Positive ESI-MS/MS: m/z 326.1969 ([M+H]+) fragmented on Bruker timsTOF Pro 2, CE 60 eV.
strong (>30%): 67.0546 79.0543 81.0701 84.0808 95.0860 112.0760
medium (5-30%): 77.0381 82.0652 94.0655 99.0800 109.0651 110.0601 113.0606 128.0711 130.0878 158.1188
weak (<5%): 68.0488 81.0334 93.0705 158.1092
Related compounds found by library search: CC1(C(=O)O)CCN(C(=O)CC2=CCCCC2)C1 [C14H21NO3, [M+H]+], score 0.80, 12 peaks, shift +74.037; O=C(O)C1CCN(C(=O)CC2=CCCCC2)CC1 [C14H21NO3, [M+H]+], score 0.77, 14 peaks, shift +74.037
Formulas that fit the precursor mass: C17H27NO5 (+2.2 ppm), C16H28N3O2P (-7.0 ppm), C21H27NS (+9.8 ppm); 20 CHNOPSFCl formulas within 10 ppm
Elemental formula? C17H27NO5
Going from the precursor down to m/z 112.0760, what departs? C11H18O4
Which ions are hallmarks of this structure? 84.0808 = tetrahydropyridinium (piperidine type)
SMILES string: CCOC(=O)C1CCN(C(=O)CC2(CC(=O)O)CCCC2)CC1
